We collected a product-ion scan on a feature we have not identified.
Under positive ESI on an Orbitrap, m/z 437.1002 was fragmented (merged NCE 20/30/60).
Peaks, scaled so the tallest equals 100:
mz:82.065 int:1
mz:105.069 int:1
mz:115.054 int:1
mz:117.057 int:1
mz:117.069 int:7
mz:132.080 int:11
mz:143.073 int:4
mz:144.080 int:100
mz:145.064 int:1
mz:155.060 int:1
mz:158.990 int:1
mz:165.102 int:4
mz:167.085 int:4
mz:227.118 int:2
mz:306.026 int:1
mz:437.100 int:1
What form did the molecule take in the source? [M+H]+
Based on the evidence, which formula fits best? C20H21FN2O4S2
What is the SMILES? O=S1(=O)CC(NCCc2c[nH]c3ccccc23)C(S(=O)(=O)c2ccc(F)cc2)C1
